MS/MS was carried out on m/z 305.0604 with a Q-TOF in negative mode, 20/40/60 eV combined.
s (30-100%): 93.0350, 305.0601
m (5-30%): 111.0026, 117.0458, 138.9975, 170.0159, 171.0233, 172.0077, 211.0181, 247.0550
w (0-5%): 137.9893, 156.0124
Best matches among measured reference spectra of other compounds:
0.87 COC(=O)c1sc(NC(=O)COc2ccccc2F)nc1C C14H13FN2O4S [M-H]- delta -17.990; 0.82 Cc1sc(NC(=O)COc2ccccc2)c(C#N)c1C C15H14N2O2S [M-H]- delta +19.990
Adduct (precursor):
[M-H]-
Exact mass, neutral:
306.0674
What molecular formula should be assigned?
C14H14N2O4S
Predicted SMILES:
COC(=O)c1sc(NC(=O)COc2ccccc2)nc1C
Identified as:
methyl 4-methyl-2-(2-phenoxyacetamido)-1,3-thiazole-5-carboxylate
